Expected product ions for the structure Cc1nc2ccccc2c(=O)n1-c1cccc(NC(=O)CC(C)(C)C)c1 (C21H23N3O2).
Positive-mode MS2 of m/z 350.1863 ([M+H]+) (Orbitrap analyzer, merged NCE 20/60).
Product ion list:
57.070 (4)  134.060 (6)  231.149 (23)  251.105 (6)  252.113 (11)  292.108 (5)  350.186 (100)
